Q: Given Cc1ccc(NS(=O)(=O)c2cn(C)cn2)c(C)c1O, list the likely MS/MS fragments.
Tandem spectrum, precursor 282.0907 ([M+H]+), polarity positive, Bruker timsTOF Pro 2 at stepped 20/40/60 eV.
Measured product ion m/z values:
83.0607 5 C4H7N2+
91.0547 5 C7H7+
93.0576 4 C6H7N+
94.0656 7 C6H8N+
108.0813 9 C7H10N+
118.0656 3 C8H8N+
120.0813 6 C8H10N+
122.0606 15 C7H8NO+
136.0764 35 C8H10NO+
137.0841 100 C8H11NO+
282.0906 5 C12H16N3O3S+
Ion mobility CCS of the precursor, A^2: 163.4
